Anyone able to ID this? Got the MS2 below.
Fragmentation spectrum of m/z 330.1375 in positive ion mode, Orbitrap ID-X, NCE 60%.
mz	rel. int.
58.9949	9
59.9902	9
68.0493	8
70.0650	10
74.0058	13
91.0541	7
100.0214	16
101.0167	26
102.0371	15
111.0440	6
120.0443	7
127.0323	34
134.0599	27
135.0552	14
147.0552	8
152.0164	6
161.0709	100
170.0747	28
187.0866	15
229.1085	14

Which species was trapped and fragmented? [M+H]+. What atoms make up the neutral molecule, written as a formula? C16H19N5OS. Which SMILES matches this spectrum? n1c(C(C)C)nsc1N1CCN(c2nc3ccccc3o2)CC1.
